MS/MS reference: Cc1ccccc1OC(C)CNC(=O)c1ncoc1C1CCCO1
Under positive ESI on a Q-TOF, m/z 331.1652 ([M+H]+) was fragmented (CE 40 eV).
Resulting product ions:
<pre>
166.050: 100
120.045: 79
148.040: 56
138.055: 52
96.009: 30
93.034: 29
223.109: 19
110.061: 17
92.050: 11
136.040: 11
82.065: 11
121.029: 6
</pre>
